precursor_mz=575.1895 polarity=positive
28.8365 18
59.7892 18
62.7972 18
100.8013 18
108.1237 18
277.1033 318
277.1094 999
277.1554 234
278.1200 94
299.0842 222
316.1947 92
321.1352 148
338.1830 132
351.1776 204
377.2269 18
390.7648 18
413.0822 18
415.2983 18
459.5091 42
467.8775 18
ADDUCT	[2M+Na]+
FORMULA	C16H12N4O
INSTRUMENT	Bruker timsTOF Pro 2
COLLISION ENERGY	20 eV
CCS	232.2
